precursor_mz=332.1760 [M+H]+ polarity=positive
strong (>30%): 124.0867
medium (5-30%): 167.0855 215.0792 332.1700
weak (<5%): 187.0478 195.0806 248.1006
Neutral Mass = 331.1685
Formula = C21H21N3O
Fragments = 167.0855 C13H11+; 124.0867 C6H10N3+
Smiles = Cc1cc(C)nc(NC(=O)CC(c2ccccc2)c2ccccc2)n1
Instrument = Orbitrap ID-X
Collision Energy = 30% (normalized)
